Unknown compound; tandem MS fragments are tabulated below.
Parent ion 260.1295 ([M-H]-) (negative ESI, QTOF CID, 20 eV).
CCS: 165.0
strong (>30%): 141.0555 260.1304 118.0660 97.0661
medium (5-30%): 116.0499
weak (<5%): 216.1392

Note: [M-H]- assumed; M = 260.1295 + 1.0073 = 261.1368 Da.
9 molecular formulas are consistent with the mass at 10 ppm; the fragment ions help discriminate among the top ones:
C15H19NO3 +1.1 ppm, 100%
C8H19N7OS -1.5 ppm, 95%
C13H21F2NS +1.9 ppm, 72%
C9H20N5O2P +5.0 ppm, 96%
C8H16FN7O2 +7.0 ppm, 96%
C15H19NO3 accounts for the largest share of fragment intensity and is selected (+1.1 ppm, RDBE 7).
Reading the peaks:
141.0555 C7H9O3-, loss of C8H9N
118.0660 C8H8N-, loss of C7H10O3
116.0499 C8H6N-, loss of C7H12O3
97.0661 C6H9O-, loss of C9H9NO2
The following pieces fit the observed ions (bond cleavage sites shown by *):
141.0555 *C(=O)CC(C)(C)CC(=O)O
118.0660 *N1CCc2ccccc21
116.0499 *N1CCc2ccccc21
Spectrum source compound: CC(C)(CC(=O)O)CC(=O)N1CCc2ccccc21, C15H19NO3.
